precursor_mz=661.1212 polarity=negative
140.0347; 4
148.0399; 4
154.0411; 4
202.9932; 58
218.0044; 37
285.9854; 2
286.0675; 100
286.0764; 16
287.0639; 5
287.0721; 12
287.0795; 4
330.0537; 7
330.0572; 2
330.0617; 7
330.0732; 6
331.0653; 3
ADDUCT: [2M-H]-
FORMULA: C14H18ClNO4S
FRAGMENTS: 286.0675 C13H17ClNO2S-; 218.0044 C8H9ClNO2S-; 202.9932 C8H8ClO2S-
SMILES: Cc1cc(S(=O)(=O)N2CCC(C(=O)O)CC2)c(C)cc1Cl
INSTRUMENT: Bruker timsTOF Pro 2
COLLISION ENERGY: 60 eV
CCS: 234.2
